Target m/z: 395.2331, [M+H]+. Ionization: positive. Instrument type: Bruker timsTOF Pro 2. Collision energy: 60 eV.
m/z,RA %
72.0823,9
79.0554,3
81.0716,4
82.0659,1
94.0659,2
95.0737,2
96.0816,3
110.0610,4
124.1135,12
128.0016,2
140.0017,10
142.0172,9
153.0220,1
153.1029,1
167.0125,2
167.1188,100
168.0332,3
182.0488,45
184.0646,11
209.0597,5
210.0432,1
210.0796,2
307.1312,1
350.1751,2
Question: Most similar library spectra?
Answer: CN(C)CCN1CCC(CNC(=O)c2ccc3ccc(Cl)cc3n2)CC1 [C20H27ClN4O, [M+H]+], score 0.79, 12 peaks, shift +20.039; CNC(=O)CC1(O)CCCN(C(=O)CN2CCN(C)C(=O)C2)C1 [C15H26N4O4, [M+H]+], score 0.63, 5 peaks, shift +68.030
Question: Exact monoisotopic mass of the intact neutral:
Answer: 394.2248
Question: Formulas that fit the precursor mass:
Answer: C15H32FN6O3P (+0.2 ppm), C19H31ClN6O (+2.6 ppm), C20H36ClFO4 (-7.1 ppm), C11H30ClF3N10 (-9.5 ppm); 56 CHNOPSFCl formulas within 10 ppm
Question: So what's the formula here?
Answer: C19H31ClN6O
Question: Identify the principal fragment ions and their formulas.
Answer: 209.0597 C9H10ClN4+; 184.0646 C8H11ClN3+; 182.0488 C8H9ClN3+; 167.1188 C9H15N2O+; 142.0172 C5H5ClN3+; 140.0017 C5H3ClN3+; 124.1135 C8H14N+; 72.0823 C4H10N+
Question: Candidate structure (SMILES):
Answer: C(CN(C)C)N1CCC(CNC(=O)c2nc(N3CCCC3)ncc2Cl)CC1
